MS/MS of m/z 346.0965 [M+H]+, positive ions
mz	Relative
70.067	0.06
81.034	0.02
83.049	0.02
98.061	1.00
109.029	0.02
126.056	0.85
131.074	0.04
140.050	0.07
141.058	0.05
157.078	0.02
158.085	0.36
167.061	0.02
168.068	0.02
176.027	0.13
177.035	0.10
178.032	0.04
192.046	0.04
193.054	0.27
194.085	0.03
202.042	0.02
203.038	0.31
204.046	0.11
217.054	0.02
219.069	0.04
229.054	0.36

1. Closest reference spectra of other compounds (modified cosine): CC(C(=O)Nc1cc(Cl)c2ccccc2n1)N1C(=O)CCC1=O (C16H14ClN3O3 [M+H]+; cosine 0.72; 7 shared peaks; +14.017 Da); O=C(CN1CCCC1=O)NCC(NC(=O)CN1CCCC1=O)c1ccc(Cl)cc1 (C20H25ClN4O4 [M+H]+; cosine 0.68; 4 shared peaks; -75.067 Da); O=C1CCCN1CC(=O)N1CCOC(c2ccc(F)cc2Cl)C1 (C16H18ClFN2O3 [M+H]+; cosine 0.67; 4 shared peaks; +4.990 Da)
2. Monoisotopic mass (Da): 345.0880
3. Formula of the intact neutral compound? C17H16ClN3O3
4. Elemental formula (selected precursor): C17H17ClN3O3+
5. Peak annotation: 229.054 C13H10ClN2+, 203.038 C11H8ClN2+, 193.054 C10H10ClN2+, 126.056 C6H8NO2+, 98.061 C5H8NO+
6. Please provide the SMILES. Clc1c(C)cnc2c(NC(=O)C(C)N3C(=O)CCC3=O)cccc12
7. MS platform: Bruker timsTOF Pro 2
8. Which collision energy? 60 eV
9. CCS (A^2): 177.4
